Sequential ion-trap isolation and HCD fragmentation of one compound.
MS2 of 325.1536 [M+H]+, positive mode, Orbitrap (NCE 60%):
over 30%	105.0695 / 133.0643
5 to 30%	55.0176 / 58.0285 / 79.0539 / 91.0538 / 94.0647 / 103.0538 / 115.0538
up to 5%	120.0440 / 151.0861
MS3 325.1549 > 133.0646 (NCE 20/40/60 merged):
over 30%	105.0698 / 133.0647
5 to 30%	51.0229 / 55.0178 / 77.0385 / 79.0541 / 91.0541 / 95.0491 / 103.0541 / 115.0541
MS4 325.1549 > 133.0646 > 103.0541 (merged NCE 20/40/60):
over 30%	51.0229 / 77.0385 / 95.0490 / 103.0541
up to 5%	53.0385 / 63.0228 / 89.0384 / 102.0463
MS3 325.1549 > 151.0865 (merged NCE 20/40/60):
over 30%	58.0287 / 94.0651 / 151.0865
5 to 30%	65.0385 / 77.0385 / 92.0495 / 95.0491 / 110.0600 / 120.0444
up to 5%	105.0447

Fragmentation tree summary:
C19H21N2O3+ -(C10H12N2O2)-> C9H9O+ -(CH2O)-> C8H7+
C19H21N2O3+ -(C11H10O2)-> C8H11N2O+
Provide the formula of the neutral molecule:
C19H20N2O3
Structure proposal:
c1cccc2c1CCOC2CC(=O)Nc1cccc(C(=O)NC)c1
